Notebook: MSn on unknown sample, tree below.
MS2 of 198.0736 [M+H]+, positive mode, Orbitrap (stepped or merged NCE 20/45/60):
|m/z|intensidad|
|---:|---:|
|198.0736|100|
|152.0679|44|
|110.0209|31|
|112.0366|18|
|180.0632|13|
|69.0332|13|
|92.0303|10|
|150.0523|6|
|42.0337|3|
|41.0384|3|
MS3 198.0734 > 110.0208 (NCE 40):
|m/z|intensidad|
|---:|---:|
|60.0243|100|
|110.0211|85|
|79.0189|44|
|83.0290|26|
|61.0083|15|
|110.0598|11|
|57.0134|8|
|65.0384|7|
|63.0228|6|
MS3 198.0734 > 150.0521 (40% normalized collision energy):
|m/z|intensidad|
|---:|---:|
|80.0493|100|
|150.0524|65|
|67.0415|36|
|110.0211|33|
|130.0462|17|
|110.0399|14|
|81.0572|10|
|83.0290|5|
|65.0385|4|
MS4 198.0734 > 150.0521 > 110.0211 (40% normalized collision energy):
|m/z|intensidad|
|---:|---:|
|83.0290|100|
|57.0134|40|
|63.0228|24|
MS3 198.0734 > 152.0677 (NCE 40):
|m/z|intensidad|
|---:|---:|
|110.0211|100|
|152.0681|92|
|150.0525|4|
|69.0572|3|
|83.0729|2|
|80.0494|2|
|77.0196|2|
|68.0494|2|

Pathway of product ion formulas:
C7H11F3NO2+ -(C4H8O2)-> C3H3F3N+
C7H11F3NO2+ -(CH4O2)-> C6H7F3N+ -(C3H4)-> C3H3F3N+
C7H11F3NO2+ -(CH2O2)-> C6H9F3N+
1. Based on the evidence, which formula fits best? C7H10F3NO2
2. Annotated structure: O=C(O)C1CCN(CC(F)(F)F)C1
